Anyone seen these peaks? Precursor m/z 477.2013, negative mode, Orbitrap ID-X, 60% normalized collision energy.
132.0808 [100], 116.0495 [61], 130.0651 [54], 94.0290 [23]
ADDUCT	[M-H]-
CANDIDATE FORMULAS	C12H28F6N8O5 (-0.2 ppm), C14H36FN8O3PS2 (+2.6 ppm), C27H30N2O6 (-3.8 ppm), C18H41Cl2N4O2PS (+4.4 ppm); 124 CHNOPSFCl formulas within 5 ppm
FORMULA	C27H30N2O6
SMILES	COc1ccc(CCNC(=O)COc2coc(CN3c4ccccc4CC3C)cc2=O)cc1OC
